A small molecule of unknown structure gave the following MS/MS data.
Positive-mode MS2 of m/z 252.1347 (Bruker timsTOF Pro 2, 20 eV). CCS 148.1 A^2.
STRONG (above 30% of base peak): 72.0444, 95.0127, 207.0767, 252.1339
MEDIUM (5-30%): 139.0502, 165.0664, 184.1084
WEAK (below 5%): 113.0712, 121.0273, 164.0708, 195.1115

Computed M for [M+H]+: 252.1347 - 1.0073 = 251.1274
Of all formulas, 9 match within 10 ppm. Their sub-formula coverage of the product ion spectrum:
C12H17N3O3 +1.7 ppm, 100%
C10H19F2N3S +2.6 ppm, 26%
C9H18FN3O4 -2.8 ppm, 27%
C7H18ClN7O +5.1 ppm, 67%
Fragments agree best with C12H17N3O3, which has 6 rings plus double bonds and a +1.7 ppm error.
Interpreting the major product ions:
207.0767 C10H11N2O3+, loss of dimethylamine or ethylamine (C2H7N)
184.1084 C8H14N3O2+, loss of C4H4O
165.0664 C8H9N2O2+, loss of C4H9NO
139.0502 C6H7N2O2+, loss of C6H11NO
95.0127 C5H3O2+, loss of C7H15N3O
72.0444 C3H6NO+, loss of C9H12N2O2
Fragment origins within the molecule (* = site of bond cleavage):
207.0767 *C(=O)N1CCN(C(=O)c2ccco2)CC1
184.1084 *C(=O)N1CCN(C(=O)N(C)C)CC1
139.0502 *C(=O)N1CCN(C(*)=O)CC1
95.0127 *C(=O)c1ccco1
Final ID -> CN(C)C(=O)N1CCN(C(=O)c2ccco2)CC1 | C12H17N3O3
